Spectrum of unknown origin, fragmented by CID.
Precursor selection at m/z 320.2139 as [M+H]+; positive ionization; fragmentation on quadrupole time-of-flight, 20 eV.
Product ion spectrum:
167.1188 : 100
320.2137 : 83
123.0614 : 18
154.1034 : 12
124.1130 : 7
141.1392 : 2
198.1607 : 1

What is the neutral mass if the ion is [M+H]+? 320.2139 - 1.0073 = 319.2066 Da.
Elemental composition C18H26FN3O (+2.0 ppm, RDBE 7), picked from 13 formulas within 10 ppm.
Can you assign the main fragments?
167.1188 C9H15N2O+, loss of C9H12FN
154.1034 C9H13FN+, loss of C9H14N2O
124.1130 C8H14N+, loss of C10H13FN2O
123.0614 C8H8F+, loss of C10H19N3O
Here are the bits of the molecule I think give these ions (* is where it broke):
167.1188 *C(=O)NC1CCN(CC=C)CC1
154.1034 *N(C)C(C)c1ccccc1F
124.1130 *C1CCN(CC=C)CC1
123.0614 *C(C)c1ccccc1F
Compound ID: 1-[1-(2-fluorophenyl)ethyl]-1-methyl-3-[1-(prop-2-en-1-yl)piperidin-4-yl]urea; molecular formula C18H26FN3O; SMILES CN(C(=O)NC1CCN(CC=C)CC1)C(C)c1ccccc1F
